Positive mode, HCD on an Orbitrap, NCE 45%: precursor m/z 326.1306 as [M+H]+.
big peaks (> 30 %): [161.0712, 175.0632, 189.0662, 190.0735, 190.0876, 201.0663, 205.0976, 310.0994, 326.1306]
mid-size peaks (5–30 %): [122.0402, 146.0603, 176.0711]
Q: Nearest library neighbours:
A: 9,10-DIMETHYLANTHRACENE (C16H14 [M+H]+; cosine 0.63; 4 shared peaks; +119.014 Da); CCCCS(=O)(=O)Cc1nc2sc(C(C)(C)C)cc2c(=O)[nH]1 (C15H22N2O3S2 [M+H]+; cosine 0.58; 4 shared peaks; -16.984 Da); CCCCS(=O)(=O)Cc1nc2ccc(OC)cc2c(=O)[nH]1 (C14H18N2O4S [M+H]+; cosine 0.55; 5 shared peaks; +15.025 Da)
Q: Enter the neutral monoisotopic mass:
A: 325.1227
Q: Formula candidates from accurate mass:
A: C11H21F5NO2P (+1.0 ppm), C18H16FN3O2 (+2.1 ppm), C15H20ClF4N (+3.9 ppm); 27 CHNOPSFCl formulas within 5 ppm
Q: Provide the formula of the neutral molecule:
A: C18H16FN3O2
Q: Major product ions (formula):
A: 310.0994 C17H13FN3O2+, 201.0663 C11H9N2O2+
Q: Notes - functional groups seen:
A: methoxy; aniline nitrogen; benzene ring; pyrazole; aryl fluoride
Q: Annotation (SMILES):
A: COc1cc2c(cc1OC)-c1[nH]nc(Nc3cccc(F)c3)c1C2
